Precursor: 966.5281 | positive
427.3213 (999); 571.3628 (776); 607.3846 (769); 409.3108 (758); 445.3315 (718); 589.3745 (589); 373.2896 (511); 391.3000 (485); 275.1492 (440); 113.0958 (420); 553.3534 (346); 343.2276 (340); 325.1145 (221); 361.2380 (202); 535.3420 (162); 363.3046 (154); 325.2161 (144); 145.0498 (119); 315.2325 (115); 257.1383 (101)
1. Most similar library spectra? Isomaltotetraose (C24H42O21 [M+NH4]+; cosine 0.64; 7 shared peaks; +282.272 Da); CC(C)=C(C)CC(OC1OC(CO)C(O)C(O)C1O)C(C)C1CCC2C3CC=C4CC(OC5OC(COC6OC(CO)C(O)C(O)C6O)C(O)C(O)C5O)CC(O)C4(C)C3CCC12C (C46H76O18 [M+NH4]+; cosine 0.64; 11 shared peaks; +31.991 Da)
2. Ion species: [M+NH4]+
3. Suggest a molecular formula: C46H76O20
4. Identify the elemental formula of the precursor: C46H80NO20+
5. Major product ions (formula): 607.3846 C34H55O9+, 589.3745 C34H53O8+, 571.3628 C34H51O7+, 445.3315 C28H45O4+, 427.3213 C28H43O3+, 409.3108 C28H41O2+, 325.1145 C12H21O10+, 113.0958 C7H13O+
6. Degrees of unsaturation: 9
7. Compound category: Lipids and lipid-like molecules > Steroids and steroid derivatives > Steroidal glycosides
8. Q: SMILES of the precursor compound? CC(C)=C(C)CC(O)C(C)C1CCC2C3C4OC4C4(O)CC(OC5OC(CO)C(OC6OC(CO)C(OC7OC(CO)C(O)C(O)C7O)C(O)C6O)C(O)C5O)CC(O)C4(C)C3CCC12C
9. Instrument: Orbitrap ID-X
10. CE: NCE 15%
